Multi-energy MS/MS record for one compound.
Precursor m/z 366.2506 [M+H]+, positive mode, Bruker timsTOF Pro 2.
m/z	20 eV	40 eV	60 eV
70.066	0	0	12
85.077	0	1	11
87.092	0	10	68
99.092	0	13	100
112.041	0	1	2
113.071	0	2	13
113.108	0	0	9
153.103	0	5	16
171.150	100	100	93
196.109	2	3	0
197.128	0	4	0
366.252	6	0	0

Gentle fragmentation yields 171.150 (C9H19N2O+) as the main ion, while stronger fragmentation makes 99.092 (C5H11N2+) the main ion.
Interpreted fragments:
171.150 C9H19N2O+; 153.103 C8H13N2O+; 113.071 C5H9N2O+; 99.092 C5H11N2+; 87.092 C4H11N2+; 85.077 C4H9N2+; 70.066 C4H8N+
Molecular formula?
C18H31N5O3
2D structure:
CC(C)c1noc(CCCNC(=O)N2CCN(C3CCOCC3)CC2)n1
